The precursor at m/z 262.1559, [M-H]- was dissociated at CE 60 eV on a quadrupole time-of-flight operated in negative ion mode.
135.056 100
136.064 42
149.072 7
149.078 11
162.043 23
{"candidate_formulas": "C14H21N3O2 (-0.8 ppm), C7H21N9S (-3.4 ppm), C11H22FN3O3 (-5.1 ppm), C13H26ClNO2 (-7.7 ppm), C12H20F3N3 (+8.5 ppm); 9 CHNOPSFCl formulas within 10 ppm", "formula": "C14H21N3O2", "smiles": "[nH]1c(C)nc(C)c(CCC(=O)NC(C)C2CC2)c1=O", "name": "N-(1-cyclopropylethyl)-3-(2,4-dimethyl-6-oxo-1,6-dihydropyrimidin-5-yl)propanamide"}
